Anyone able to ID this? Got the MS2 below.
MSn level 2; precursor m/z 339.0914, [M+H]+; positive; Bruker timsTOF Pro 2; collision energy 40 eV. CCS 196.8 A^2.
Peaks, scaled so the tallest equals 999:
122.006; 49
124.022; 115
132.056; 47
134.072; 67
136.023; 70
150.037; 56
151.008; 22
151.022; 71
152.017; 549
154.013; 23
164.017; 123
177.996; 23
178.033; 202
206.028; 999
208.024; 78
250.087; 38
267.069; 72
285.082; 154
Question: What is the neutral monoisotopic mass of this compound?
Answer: 338.0837
Question: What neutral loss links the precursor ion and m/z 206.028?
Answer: C7H7N3
Question: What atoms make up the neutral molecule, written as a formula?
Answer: C17H14N4O2S
Question: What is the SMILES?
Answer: O=C1CCSc2ccc(C(=O)Nc3ccc4[nH]ncc4c3)cc2N1
